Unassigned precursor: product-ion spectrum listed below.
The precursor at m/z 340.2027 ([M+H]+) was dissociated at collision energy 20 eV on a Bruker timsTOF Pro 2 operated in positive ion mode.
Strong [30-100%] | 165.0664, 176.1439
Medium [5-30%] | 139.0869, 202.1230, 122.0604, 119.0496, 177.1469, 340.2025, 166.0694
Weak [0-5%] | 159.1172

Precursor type [M+H]+; M(neutral) = 340.2027 - 1.0073 = 339.1954 Da.
29 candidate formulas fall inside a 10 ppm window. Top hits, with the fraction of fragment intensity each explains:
C17H26FN3O3 -1.2 ppm, 94%
C20H25N3O2 +2.2 ppm, 94%
C10H23F2N9O2 +3.4 ppm, 46%
C13H22FN9O +6.7 ppm, 54%
C17H29N3O2S -7.7 ppm, 94%
Candidate C20H25N3O2 preferred (+2.2 ppm, RDBE 10); candidates such as C17H26FN3O3 achieve the same coverage only with more heteroatom kinds.
Which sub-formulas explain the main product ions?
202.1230 C13H16NO+, loss of C7H10N2O
176.1439 C12H18N+, loss of C8H8N2O2
165.0664 C8H9N2O2+, loss of C12H17N
139.0869 C7H11N2O+, loss of C13H15NO
122.0604 C7H8NO+, loss of C13H18N2O
Fragment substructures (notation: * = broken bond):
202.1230 *C(=O)N1CCCCC1c1ccc(C)cc1
176.1439 *N1CCCCC1c1ccc(C)cc1
165.0664 *C(=O)NCc1cccc(OC)n1
139.0869 *NCc1cccc(OC)n1
The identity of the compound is COc1cccc(CNC(=O)N2CCCCC2c2ccc(C)cc2)n1, formula C20H25N3O2.
